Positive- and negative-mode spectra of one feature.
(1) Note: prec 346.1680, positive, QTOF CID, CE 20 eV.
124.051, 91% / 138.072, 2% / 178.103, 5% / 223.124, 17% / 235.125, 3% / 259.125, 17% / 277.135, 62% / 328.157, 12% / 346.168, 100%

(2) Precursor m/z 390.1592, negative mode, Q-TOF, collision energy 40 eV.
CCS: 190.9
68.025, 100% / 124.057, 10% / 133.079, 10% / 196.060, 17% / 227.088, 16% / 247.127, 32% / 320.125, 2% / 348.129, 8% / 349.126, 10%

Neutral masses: 345.1607 from 346.1680 as [M+H]+; 345.1610 from 390.1592 as [M+HCOO]-.
Question: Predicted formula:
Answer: C17H20FN5O2
Question: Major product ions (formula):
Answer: from the [M+HCOO]- precursor, 247.127 C14H16FN2O-, 124.057 C7H7FN-, 68.025 C2H2N3-
Question: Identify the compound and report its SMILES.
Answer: Cc1ccc(F)c(N2CCCC(NC(=O)CCn3cncn3)C2=O)c1
